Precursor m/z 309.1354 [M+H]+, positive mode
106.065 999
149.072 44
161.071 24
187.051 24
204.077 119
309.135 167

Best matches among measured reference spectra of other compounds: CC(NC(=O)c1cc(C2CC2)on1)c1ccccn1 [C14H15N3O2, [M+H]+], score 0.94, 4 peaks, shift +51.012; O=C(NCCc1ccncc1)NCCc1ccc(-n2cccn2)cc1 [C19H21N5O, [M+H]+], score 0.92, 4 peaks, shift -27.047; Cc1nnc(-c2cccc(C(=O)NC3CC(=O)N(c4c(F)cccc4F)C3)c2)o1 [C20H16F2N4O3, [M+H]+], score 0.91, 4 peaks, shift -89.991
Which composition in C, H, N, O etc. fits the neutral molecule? C17H16N4O2
Unsaturation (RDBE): 12
Which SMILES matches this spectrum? O=C(NCCc1ccncc1)Nc1cc(-c2ccccc2)on1
MS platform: Bruker timsTOF Pro 2
Which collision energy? 20 eV
Collision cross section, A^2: 182.4
